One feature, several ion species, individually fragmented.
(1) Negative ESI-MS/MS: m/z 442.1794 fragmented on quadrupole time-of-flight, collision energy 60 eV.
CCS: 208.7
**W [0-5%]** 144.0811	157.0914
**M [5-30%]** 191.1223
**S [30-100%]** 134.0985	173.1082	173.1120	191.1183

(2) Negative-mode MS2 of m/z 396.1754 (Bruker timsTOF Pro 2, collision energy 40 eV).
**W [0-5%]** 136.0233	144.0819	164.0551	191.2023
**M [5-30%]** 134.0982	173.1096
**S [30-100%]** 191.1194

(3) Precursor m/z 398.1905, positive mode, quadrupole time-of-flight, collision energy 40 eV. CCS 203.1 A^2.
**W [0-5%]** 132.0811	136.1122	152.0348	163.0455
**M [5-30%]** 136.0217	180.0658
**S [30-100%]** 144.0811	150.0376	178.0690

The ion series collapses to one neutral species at 397.1812 from 442.1794 as [M+HCOO]-, 397.1827 from 396.1754 as [M-H]-, 397.1832 from 398.1905 as [M+H]+.
- Formula: C22H27N3O2S
- Major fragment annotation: from the [M+HCOO]- precursor, 191.1183 C11H15N2O-, 173.1082 C11H13N2-, 144.0811 C10H10N-, 134.0985 C9H12N-
- Can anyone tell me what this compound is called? 2-(2,3,4,5-tetrahydro-1,5-benzothiazepin-5-yl)-N-{[(2,4,6-trimethylphenyl)carbamoyl]methyl}acetamide
- Can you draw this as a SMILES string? Cc1cc(C)c(NC(=O)CNC(=O)CN2CCCSc3ccccc32)c(C)c1
